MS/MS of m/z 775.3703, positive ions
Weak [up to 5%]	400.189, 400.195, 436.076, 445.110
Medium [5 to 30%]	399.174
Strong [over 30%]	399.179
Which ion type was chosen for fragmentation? [2M+Na]+. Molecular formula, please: C22H24N4O2. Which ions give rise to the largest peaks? 399.179 C22H24N4NaO2+. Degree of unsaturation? 13. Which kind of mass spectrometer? Bruker timsTOF Pro 2. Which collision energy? 20 eV. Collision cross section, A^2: 266.3.
